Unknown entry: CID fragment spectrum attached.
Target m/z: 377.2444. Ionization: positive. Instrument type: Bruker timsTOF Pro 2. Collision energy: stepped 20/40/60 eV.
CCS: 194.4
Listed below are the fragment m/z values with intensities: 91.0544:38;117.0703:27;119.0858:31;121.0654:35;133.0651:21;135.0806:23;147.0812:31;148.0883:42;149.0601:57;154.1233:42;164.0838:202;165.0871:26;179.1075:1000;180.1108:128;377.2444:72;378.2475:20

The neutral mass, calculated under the [M+H]+ assumption, is 377.2444 - 1.0073 = 376.2371 Da.
Got 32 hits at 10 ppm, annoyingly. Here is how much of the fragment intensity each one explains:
C21H32N2O4 +2.4 ppm, 99%
C26H32O2 -8.3 ppm, 87%
C17H28N8O2 +9.6 ppm, 90%
We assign C21H32N2O4, which fits the MS/MS peaks best (+2.4 ppm; RDBE = 7).
Observed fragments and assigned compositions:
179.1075 C11H15O2+, loss of C10H18N2O2
164.0838 C10H12O2+, loss of C11H21N2O2
154.1233 C9H16NO+, loss of C12H17NO3
149.0601 C9H9O2+, loss of C12H24N2O2
148.0883 C10H12O+, loss of C11H21N2O3
What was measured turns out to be COc1cc(C)c(C(C)NC(=O)CN2CCOC3(CCCC3)C2)cc1OC, i.e. C21H32N2O4.
